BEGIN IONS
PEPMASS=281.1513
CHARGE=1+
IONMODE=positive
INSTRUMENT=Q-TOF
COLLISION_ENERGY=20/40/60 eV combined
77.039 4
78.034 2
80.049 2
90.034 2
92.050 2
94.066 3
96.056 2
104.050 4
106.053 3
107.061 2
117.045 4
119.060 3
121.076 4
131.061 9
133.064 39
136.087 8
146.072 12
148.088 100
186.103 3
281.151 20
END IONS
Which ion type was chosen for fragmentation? [M+H]+. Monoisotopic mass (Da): 280.1436. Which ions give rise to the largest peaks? 148.088 C8H10N3+, 146.072 C8H8N3+, 136.087 C7H10N3+, 133.064 C7H7N3+, 131.061 C8H7N2+, 117.045 C7H5N2+, 104.050 C7H6N+, 77.039 C6H5+. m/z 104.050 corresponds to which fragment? C7H6N+. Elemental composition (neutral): C15H16N6. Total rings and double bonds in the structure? 11. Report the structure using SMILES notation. Cc1ccnc(N2CCCC2c2ccc(N)nn2)c1C#N.
